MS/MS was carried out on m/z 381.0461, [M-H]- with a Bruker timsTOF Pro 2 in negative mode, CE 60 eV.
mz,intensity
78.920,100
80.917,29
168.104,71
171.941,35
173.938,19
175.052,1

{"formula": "C16H19BrN2O4", "diagnostic_ions": "78.920 = bromide", "rdbe": "8", "smiles": "O=C(O)C1CC2CCCCC2N1C(=O)Cn1cc(Br)ccc1=O"}
